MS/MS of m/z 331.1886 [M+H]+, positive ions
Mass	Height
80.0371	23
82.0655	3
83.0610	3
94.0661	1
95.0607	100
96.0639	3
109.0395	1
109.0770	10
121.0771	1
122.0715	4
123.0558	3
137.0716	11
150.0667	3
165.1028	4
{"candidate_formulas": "C10H28Cl2N8 (-0.2 ppm), C18H25F3O2 (+2.0 ppm), C16H22N6O2 (+2.7 ppm), C13H28F2N2O3S (+7.4 ppm); 37 CHNOPSFCl formulas within 10 ppm", "formula": "C16H22N6O2", "name": "5-(dimethylamino)-N-[(2R,3S)-2-(1-methyl-1H-pyrazol-4-yl)oxan-3-yl]pyrazine-2-carboxamide", "smiles": "CN(C)c1cnc(C(=O)NC2CCCOC2c2cnn(C)c2)cn1", "instrument": "Bruker timsTOF Pro 2", "collision_energy": "60 eV", "ccs": "184.2"}
